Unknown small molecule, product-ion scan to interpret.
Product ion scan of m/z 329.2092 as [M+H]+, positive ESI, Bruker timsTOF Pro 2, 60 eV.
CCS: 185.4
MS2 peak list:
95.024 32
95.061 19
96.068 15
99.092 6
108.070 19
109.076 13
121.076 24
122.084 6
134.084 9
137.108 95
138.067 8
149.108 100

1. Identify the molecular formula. C17H24N6O
2. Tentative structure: Cc1nc2n(c1CN1CCN(C(=O)c3cc[nH]n3)CC1)CCCC2
